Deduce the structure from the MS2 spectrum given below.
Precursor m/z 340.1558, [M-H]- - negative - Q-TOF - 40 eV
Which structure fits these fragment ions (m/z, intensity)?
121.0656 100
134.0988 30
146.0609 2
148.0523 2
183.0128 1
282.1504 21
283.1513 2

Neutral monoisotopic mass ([M-H]-): 340.1558 + 1.0073 = 341.1631 Da
formula_candidates=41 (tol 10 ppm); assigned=C20H23NO4; error=+1.1 ppm; rdbe=10
Which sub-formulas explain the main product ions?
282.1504 C18H20NO2-, loss of C2H2O2
134.0988 C9H12N-, loss of C11H10O4
121.0656 C8H9O-, loss of C12H13NO3
Conclusion: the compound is CCc1cccc(C)c1NC(=O)c1cc(C)c(OCC(=O)O)c(C)c1, formula C20H23NO4.
